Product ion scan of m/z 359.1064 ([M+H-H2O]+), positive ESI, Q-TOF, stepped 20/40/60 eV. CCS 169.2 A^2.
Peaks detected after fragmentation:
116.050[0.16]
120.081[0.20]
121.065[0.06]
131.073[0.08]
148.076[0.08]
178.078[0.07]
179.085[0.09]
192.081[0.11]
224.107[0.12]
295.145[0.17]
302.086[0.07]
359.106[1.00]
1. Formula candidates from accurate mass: C18H20N2O5S (+1.1 ppm), C21H16F4O2 (+2.8 ppm), C17H23Cl2FN2O2 (-6.3 ppm), C13H24Cl2F2N4S (+8.0 ppm); 137 CHNOPSFCl formulas within 10 ppm
2. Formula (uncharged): C18H20N2O5S
3. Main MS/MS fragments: 302.086 C16H16NO3S+, 148.076 C9H10NO+, 131.073 C9H9N+, 120.081 C8H10N+, 116.050 C8H6N+
4. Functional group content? carboxylic acid; amide; sulfonamide; benzene ring
5. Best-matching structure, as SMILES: CNS(=O)(=O)c1ccc(CCC(=O)NCc2ccc(C(=O)O)cc2)cc1
